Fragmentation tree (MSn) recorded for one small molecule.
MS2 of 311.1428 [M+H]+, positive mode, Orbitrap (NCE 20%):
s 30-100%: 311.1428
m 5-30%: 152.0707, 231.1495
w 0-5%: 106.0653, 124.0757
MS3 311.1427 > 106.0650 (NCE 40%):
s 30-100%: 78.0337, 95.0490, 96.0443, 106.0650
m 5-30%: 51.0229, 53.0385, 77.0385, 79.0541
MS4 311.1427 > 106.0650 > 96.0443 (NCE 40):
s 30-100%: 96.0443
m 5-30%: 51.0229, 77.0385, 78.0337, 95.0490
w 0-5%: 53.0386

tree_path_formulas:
C15H23N2O3S+ -(C8H15NO3S)-> C7H8N+
{"formula": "C15H22N2O3S", "smiles": "CCc1cccnc1C(=O)N1CCCC(S(C)(=O)=O)CC1"}
